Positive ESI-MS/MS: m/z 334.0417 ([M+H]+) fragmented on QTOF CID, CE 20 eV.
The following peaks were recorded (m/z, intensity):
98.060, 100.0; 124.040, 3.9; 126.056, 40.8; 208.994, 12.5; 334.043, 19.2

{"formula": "C15H12ClN3O2S", "smiles": "CN1CC(c2nc(-c3sc4ccccc4c3Cl)no2)CC1=O"}
